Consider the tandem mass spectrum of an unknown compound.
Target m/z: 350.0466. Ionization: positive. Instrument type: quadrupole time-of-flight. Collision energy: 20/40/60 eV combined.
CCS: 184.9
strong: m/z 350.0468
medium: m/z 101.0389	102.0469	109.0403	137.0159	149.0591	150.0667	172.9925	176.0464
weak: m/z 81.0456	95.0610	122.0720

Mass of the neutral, [M+H]+ basis: 350.0466 - 1.0073 = 349.0393 Da
116 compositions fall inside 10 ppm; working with C16H13Cl2N3O2 (+2.4 ppm; RDBE 11).
What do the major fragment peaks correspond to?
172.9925 C8H7Cl2+, loss of C8H7N3O2
150.0667 C7H8N3O+, loss of C9H6Cl2O
137.0159 C8H6Cl+, loss of C8H8ClN3O2
102.0469 C8H6+, loss of C8H8Cl2N3O2
101.0389 C8H5+, loss of C8H9Cl2N3O2
Cleaved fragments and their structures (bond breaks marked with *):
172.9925 *C(C)c1ccc(Cl)c(Cl)c1
150.0667 *Nc1cnc2onc(C)c2c1
We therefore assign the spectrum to Cc1noc2ncc(NC(=O)C(C)c3ccc(Cl)c(Cl)c3)cc12, a compound of formula C16H13Cl2N3O2.
